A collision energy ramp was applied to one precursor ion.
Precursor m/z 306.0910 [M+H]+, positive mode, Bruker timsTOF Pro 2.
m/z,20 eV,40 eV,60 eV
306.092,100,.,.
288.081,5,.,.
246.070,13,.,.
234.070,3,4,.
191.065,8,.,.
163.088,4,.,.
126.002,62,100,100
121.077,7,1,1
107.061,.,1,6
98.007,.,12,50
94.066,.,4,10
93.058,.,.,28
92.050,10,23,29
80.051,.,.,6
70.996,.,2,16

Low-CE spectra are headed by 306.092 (C14H16N3O3S+); high-CE spectra are headed by 126.002 (C5H4NOS+).
FRAGMENTS	246.070 C12H12N3OS+; 126.002 C5H4NOS+; 98.007 C4H4NS+; 94.066 C6H8N+; 93.058 C6H7N+; 92.050 C6H6N+
FORMULA	C14H15N3O3S
SMILES	Cc1ncsc1C(=O)N(CCC(=O)O)Cc1cccnc1
